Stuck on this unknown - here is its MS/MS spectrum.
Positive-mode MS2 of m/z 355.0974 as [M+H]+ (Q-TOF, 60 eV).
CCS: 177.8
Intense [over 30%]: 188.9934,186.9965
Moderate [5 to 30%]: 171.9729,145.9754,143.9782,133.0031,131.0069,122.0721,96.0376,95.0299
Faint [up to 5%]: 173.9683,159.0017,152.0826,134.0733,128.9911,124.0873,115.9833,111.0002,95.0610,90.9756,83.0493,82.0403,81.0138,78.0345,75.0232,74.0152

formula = C15H16ClFN4O3
smiles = COc1cc(F)c(C(=O)NCC2CCOC2c2ncn[nH]2)c(Cl)c1
